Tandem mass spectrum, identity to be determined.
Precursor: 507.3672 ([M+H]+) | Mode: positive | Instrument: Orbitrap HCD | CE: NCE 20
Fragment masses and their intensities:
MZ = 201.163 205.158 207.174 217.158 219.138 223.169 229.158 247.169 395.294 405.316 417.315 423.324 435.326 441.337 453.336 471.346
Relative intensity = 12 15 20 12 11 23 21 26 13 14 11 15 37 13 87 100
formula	C30H50O6
np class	Terpenoids > Triterpenoids
smiles	C1C=C2C3CC(C)(C)C(O)C(O)C3(CO)C(O)CC2(C)C2(C)CCC3C(C)(CO)C(O)CCC3(C)C12
reported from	Gymnema sylvestre, Camellia sasanqua and others
